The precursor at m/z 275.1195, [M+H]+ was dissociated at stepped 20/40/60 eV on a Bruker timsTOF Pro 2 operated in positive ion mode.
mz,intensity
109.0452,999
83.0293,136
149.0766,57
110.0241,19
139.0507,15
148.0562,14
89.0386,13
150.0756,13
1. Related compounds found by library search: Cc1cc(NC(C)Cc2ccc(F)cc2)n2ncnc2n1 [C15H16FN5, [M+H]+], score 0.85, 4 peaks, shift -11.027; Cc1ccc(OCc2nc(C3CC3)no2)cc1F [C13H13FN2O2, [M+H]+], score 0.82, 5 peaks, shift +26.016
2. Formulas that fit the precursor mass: C15H15FN2O2 (+1.7 ppm), C7H19FN4O4S (+4.1 ppm), C10H16ClFN6 (+4.8 ppm), C7H20ClFN6S (-7.5 ppm); 25 CHNOPSFCl formulas within 10 ppm
3. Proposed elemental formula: C15H15FN2O2
4. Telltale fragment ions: 109.0452 = fluorobenzyl
5. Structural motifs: amide; benzene ring; aryl fluoride
6. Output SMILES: Cc1cc(C(=O)N(Cc2ccccc2F)C2CC2)no1
